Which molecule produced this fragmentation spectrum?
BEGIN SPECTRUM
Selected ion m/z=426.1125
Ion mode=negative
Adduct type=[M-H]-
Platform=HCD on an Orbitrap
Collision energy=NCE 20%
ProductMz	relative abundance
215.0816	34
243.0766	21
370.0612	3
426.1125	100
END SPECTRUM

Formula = C21H21N3O5S
Groups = amide; methoxy; aniline nitrogen; sulfonamide; benzene ring
Smiles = COc1ccc(-c2c(C)noc2NC(C)=O)cc1S(=O)(=O)N1CCc2ccccc21
Name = N-{4-[3-(2,3-DIHYDRO-1H-INDOLE-1-SULFONYL)-4-METHOXYPHENYL]-3-METHYL-1,2-OXAZOL-5-YL}ACETAMIDE
